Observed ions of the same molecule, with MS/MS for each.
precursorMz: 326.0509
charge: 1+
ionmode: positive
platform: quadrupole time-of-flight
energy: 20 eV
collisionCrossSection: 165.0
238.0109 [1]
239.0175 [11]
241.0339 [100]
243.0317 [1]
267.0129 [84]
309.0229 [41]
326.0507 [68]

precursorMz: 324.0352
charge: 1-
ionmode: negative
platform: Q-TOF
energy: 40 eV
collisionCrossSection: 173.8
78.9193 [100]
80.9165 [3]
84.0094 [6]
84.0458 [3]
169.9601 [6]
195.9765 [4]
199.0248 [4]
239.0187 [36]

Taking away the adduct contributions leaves 325.0436 from 326.0509 as [M+H]+; 325.0425 from 324.0352 as [M-H]-.
{"formula": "C13H16BrN3O2", "fragments": "from the [M+H]+ precursor, 309.0229 C13H14BrN2O2+; 267.0129 C11H12BrN2O+; 241.0339 C10H14BrN2+; 239.0175 C10H12BrN2+", "smiles": "NC(=O)CC(=O)N1CCN(c2cccc(Br)c2)CC1"}
